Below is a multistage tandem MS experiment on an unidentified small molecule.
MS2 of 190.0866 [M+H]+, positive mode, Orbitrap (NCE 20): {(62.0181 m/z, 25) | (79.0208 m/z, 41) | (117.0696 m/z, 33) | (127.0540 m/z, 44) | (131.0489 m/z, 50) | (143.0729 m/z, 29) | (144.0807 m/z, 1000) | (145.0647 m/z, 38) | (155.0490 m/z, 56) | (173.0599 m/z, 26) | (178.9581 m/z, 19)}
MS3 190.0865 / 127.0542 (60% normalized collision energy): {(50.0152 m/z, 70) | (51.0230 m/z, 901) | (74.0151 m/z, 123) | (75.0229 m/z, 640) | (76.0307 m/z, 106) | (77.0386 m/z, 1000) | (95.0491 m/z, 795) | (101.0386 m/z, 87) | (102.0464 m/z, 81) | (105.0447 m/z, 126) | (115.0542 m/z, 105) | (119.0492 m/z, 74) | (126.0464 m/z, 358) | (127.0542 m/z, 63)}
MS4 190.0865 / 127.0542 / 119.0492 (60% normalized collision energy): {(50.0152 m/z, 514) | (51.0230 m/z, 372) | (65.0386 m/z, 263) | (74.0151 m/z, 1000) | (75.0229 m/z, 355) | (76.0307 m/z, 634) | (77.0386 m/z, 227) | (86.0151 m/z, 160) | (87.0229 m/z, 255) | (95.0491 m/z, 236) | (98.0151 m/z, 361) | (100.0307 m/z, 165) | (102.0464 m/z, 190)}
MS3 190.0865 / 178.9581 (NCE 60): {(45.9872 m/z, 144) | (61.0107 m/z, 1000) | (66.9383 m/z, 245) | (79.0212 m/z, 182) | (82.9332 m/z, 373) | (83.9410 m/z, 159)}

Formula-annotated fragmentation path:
C11H12NO2+, minus CH5NO2 gives C10H7+
{"formula": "C11H11NO2", "smiles": "C#Cc1ccc(CC(N)C(=O)O)cc1"}
